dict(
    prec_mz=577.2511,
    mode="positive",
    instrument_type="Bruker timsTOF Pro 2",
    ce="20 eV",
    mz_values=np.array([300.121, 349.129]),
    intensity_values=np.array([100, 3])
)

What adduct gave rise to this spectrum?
[2M+Na]+
From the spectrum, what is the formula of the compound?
C15H19NO4
Top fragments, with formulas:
300.121 C15H19NNaO4+
